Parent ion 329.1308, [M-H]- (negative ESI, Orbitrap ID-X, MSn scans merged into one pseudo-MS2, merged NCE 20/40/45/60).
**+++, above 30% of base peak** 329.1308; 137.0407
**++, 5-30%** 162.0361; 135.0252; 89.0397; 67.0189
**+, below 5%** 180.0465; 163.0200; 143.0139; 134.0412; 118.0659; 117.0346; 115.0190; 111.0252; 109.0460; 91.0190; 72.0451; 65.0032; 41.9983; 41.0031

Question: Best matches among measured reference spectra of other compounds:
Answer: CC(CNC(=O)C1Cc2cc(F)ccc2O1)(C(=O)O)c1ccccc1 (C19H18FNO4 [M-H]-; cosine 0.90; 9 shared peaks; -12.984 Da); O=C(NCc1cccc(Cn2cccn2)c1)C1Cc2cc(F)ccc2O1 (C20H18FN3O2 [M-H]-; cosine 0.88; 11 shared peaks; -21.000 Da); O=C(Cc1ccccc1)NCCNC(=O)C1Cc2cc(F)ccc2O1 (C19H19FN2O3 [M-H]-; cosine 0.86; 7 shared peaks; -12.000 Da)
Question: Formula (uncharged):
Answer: C18H19FN2O3
Question: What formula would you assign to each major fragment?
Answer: 162.0361 C9H5FNO-; 137.0407 C8H6FO-; 135.0252 C8H4FO-; 89.0397 C7H5-; 67.0189 C4H3O-
Question: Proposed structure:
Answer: O=C(NCC(CO)Cc1cccnc1)C1Cc2cc(F)ccc2O1
